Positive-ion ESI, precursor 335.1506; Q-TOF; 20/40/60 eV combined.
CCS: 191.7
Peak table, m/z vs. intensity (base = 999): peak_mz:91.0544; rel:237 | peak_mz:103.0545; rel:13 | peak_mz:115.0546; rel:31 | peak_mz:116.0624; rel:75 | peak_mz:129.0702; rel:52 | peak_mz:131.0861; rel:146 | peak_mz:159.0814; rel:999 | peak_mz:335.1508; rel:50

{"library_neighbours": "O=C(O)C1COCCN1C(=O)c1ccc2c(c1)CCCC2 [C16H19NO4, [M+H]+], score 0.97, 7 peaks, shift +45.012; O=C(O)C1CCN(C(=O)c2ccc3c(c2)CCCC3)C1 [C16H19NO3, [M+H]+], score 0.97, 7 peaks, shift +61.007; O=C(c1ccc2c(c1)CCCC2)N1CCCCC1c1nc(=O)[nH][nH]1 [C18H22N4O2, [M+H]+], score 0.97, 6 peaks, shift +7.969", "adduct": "[M+H]+", "formula": "C19H18N4O2", "rdbe": "13", "smiles": "c1(-c2noc(CNC(=O)c3ccc4c(c3)CCCC4)n2)ccccn1", "name": "N-{[3-(pyridin-2-yl)-1,2,4-oxadiazol-5-yl]methyl}-5,6,7,8-tetrahydronaphthalene-2-carboxamide"}
